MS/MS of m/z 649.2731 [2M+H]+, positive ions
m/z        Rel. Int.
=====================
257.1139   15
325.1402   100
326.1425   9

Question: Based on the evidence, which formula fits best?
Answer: C15H20N2O6
Question: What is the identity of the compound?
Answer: 2-(1-{1-[(furan-2-yl)methyl]-5-oxopyrrolidin-3-yl}-N-(2-methoxyethyl)formamido)acetic acid
Question: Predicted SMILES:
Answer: COCCN(CC(=O)O)C(=O)C1CC(=O)N(Cc2ccco2)C1
Question: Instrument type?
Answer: Bruker timsTOF Pro 2
Question: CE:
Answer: 20 eV
Question: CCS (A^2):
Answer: 242.6
